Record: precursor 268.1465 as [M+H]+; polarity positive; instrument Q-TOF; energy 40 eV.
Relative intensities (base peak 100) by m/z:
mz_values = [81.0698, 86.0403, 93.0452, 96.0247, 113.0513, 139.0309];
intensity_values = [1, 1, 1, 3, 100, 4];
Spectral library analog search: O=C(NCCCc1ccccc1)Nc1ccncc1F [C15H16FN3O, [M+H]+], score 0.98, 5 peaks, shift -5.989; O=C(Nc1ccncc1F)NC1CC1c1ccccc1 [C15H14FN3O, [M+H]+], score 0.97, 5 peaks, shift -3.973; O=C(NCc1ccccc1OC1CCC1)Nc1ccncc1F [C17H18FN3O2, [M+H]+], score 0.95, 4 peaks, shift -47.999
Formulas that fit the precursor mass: C14H22NO2P (+1.5 ppm), C13H18FN3O2 (+3.4 ppm), C13H21N3OS (-4.9 ppm), C8H19ClFN7 (+6.6 ppm); 10 CHNOPSFCl formulas within 10 ppm
Elemental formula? C13H18FN3O2
What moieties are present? methoxy; urea; pyridine; aryl fluoride
Connectivity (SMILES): COCCC1(CNC(=O)Nc2ccncc2F)CC1
